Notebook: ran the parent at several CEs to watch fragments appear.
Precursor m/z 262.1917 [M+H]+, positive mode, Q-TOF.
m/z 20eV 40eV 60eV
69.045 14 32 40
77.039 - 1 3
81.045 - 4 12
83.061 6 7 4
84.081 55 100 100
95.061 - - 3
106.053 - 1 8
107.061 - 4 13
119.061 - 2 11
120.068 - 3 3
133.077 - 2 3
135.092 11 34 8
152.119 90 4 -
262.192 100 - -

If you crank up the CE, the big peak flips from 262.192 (C15H24N3O+) to 84.081 (C5H10N+).
Q: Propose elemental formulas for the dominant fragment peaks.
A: 152.119 C8H14N3+, 135.092 C8H11N2+, 119.061 C7H7N2+, 107.061 C6H7N2+, 84.081 C5H10N+, 81.045 C4H5N2+, 69.045 C3H5N2+
Q: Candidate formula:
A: C15H23N3O
Q: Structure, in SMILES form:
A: O=C(CCC1CCC1)N1CCCCC1c1ncc[nH]1
